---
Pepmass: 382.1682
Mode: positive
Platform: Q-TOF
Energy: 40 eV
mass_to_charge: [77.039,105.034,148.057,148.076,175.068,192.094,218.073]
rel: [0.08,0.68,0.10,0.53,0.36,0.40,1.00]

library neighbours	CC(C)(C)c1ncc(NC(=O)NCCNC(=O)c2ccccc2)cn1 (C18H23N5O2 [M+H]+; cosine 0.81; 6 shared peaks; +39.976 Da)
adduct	[M+H]+
candidate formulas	C14H28ClN5O3S (+2.1 ppm), C20H20FN5O2 (+2.2 ppm), C25H20FN3 (-8.4 ppm); 79 CHNOPSFCl formulas within 10 ppm
formula	C20H20FN5O2
fragments	218.073 C11H9FN3O+; 192.094 C10H11FN3+; 175.068 C10H8FN2+
groups	amide, urea, benzene ring, imidazole, aryl fluoride
smiles	C(CNC(=O)c1ccccc1)NC(=O)NCc1ccc(-n2ccnc2)c(F)c1
